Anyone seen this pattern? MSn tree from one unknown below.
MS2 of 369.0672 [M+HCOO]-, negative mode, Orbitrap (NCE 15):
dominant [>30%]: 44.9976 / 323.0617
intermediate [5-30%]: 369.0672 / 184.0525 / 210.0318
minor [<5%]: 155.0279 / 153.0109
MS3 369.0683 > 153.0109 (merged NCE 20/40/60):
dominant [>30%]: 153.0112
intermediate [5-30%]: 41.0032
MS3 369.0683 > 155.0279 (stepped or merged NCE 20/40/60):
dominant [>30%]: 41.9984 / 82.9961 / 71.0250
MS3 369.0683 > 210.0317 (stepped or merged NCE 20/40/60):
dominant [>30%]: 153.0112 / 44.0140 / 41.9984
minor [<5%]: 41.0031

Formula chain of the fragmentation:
C16H18ClN2O4S- -(C8H12N2O3S)-> C8H6ClO-
C16H18ClN2O4S- -(C10H11ClO3)-> C6H7N2OS-
C16H18ClN2O4S- -(C6H9NO2S)-> C10H9ClNO2-
1. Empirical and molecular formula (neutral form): C15H17ClN2O2S
2. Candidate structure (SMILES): O=C(NCCC(O)c1cccc(Cl)c1)NCc1cccs1
3. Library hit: 1-(3-(3-chlorophenyl)-3-hydroxypropyl)-3-(thiophen-2-ylmethyl)urea
